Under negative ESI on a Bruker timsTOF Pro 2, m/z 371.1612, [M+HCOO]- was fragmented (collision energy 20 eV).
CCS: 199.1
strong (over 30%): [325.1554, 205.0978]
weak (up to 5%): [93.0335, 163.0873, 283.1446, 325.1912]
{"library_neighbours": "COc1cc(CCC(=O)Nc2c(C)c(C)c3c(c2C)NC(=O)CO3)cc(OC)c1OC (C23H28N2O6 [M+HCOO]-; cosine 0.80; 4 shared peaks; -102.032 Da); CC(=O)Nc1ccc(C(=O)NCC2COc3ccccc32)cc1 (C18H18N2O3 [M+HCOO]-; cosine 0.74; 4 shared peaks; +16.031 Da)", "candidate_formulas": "C19H22N2O3 (-0.1 ppm), C15H26F3O2P (+2.3 ppm), C14H25F3N2OS (-3.0 ppm), C13H28Cl2N4O (-3.1 ppm); 41 CHNOPSFCl formulas within 10 ppm", "formula": "C19H22N2O3", "rdbe": "10", "smiles": "CC(=O)NCCC(=O)NC(C)c1ccccc1Oc1ccccc1", "name": "3-acetamido-N-[1-(2-phenoxyphenyl)ethyl]propanamide"}
